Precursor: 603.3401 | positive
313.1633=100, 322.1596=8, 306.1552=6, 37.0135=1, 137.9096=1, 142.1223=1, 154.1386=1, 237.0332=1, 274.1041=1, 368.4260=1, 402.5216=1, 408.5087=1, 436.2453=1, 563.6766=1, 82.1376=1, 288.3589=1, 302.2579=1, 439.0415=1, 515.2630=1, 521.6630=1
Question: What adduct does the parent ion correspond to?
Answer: [2M+Na]+
Question: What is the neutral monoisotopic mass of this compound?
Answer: 290.1743
Question: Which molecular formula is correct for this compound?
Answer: C15H22N4O2
Question: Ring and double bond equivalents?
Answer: 7
Question: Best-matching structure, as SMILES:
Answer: COCC1(C(N)=O)CCCN1Cc1cnc(C2CC2)nc1
Question: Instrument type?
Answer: Bruker timsTOF Pro 2
Question: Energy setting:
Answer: 20 eV
